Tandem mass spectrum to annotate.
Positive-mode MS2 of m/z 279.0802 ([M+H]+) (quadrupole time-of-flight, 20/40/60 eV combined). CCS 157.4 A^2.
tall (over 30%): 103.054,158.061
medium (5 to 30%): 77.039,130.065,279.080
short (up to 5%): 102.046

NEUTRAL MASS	278.0725
DIAGNOSTIC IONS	77.039 = phenyl
FORMULA	C13H14N2O3S
RDBE	8
GROUPS	sulfonamide, benzene ring
SMILES	O=S1(=O)CCCN1Cc1coc(-c2ccccc2)n1
